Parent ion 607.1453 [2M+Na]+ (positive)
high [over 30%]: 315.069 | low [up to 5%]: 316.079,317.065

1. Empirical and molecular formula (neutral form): C13H13FN4OS
2. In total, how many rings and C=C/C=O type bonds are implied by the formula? 9
3. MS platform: Bruker timsTOF Pro 2
4. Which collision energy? stepped 20/40/60 eV
